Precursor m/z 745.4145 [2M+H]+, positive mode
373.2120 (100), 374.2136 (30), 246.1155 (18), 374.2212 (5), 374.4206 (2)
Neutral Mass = 372.2049
Formula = C21H28N2O4
Precursor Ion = C42H57N4O8+
Smiles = CCOc1ccccc1C(=O)N1CCCC1C(=O)N1CCOC2(CCC2)C1
Instrument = Bruker timsTOF Pro 2
Collision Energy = 20 eV
Ccs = 274.0
